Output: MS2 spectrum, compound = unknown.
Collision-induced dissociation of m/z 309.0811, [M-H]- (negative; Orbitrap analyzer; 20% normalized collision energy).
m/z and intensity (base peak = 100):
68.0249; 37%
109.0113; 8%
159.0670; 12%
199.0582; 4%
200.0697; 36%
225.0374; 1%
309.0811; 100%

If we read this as [M-H]-, the neutral should be 309.0811 + 1.0073 = 310.0884 Da.
28 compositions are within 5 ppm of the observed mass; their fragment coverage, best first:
C16H14N4OS -1.5 ppm, 100%
C8H18N6O3S2 +0.6 ppm, 87%
C13H12F2N4O3 +2.0 ppm, 87%
C8H16ClFN8S -2.4 ppm, 87%
Assigned: C16H14N4OS; ppm error -1.5; rings + double bonds 12.
Reading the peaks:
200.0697 C10H8N4O-, loss of C6H5S
199.0582 C13H11S-, loss of C3H2N4O
109.0113 C6H5S-, loss of C10H8N4O
68.0249 C2H2N3-, loss of C14H11NOS
The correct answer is 2-phenyl-2-(phenylsulfanyl)-N-(4H-1,2,4-triazol-4-yl)acetamide, C16H14N4OS, SMILES O=C(Nn1cnnc1)C(Sc1ccccc1)c1ccccc1.
